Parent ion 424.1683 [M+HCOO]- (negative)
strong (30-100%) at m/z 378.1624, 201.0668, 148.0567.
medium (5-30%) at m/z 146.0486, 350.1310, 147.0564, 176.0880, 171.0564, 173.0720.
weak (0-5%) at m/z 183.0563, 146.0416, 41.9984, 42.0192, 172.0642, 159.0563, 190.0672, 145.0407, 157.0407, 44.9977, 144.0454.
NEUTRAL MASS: 379.1696
CANDIDATE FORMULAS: C11H27F2N5O5S (0.0 ppm), C13H25N5O8 (-0.6 ppm), C22H22FN3O2 (+1.3 ppm), C15H30N3O4PS (+1.7 ppm), C14H23F6N3O2 (+1.7 ppm); 39 CHNOPSFCl formulas within 5 ppm
FORMULA: C22H22FN3O2
FRAGMENTS: 378.1624 C22H21FN3O2-, 350.1310 C20H17FN3O2-, 201.0668 C11H9N2O2-, 148.0567 C9H7FN-, 146.0486 C8H6N2O-
NEUTRAL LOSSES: CH2O2 (formic acid from the adduct) to 378.1624
SMILES: O=C(CCCc1ccc2[nH]c(=O)[nH]c2c1)N1CC2(CCC2)c2c(F)cccc21
INSTRUMENT: Orbitrap ID-X, MSn scans merged into one pseudo-MS2
COLLISION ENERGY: stepped or merged NCE 15/20/40/60
